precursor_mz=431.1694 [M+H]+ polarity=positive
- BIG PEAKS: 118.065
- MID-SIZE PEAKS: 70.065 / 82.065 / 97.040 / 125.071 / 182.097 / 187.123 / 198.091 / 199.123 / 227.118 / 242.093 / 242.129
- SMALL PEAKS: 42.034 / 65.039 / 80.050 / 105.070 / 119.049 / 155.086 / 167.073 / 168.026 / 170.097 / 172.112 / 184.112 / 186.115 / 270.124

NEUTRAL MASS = 430.1617
FORMULA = C22H21F3N4O2
FRAGMENTS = 199.123 C13H15N2+; 198.091 C13H12NO+; 187.123 C12H15N2+; 118.065 C8H8N+; 82.065 C5H8N+
SMILES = C1CC2(CCN1C(=O)Nc1ccccc1C(F)(F)F)N=C(c1cccc(C)c1)C(=O)N2
INSTRUMENT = Orbitrap ID-X
COLLISION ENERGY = NCE 60
